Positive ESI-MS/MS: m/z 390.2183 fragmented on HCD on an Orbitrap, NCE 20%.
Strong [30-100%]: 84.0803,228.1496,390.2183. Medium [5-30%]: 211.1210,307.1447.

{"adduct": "[M+H]+", "formula": "C24H27N3O2", "smiles": "COc1ccc(CCC(=O)N(c2nccc3ccccc23)C2CCCNC2)cc1", "name": "R-IMPP"}
